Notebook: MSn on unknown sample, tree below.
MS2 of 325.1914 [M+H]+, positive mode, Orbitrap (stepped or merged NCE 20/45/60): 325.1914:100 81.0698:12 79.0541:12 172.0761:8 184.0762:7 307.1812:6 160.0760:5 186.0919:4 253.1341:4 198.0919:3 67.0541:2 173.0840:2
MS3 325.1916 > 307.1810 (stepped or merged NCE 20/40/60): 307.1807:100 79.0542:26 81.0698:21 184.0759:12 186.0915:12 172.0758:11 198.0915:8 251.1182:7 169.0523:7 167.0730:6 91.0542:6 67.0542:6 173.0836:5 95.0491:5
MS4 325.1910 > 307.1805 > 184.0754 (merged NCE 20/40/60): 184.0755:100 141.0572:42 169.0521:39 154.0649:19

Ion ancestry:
C20H25N2O2+ -(H2O)-> C20H23N2O+ -(C8H13N)-> C12H10NO+
Molecular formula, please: C20H24N2O2. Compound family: Alkaloids and derivatives / Cinchona alkaloids. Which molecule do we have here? 6'-Methoxycinchonan-9-ol. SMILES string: C1CC2CC(C(O)c3ccnc4ccc(OC)cc34)N1CC2C=C. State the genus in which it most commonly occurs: Cinchona.
